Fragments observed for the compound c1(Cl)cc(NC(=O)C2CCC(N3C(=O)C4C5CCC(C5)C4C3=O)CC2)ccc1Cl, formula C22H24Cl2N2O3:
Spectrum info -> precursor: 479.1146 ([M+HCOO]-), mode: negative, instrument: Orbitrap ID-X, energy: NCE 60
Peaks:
159.9713:36 164.0703:100 268.0280:46
